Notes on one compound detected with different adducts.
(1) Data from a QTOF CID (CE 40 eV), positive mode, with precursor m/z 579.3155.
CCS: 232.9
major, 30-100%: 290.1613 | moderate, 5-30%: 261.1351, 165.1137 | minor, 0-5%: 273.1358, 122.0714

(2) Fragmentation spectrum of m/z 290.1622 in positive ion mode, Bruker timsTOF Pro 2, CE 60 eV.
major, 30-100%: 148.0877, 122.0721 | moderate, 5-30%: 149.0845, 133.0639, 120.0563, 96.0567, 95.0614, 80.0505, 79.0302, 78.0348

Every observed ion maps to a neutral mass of 289.1541 from 579.3155 as [2M+H]+, 289.1549 from 290.1622 as [M+H]+.
So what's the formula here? C14H19N5O2
Formula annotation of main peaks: from the [2M+H]+ precursor, 290.1613 C14H20N5O2+, 261.1351 C13H17N4O2+, 165.1137 C8H13N4+
Connectivity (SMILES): O=C1CCC(C(=O)N2CCN(c3ncccn3)CC2)CN1
Compound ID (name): 5-[4-(pyrimidin-2-yl)piperazine-1-carbonyl]piperidin-2-one
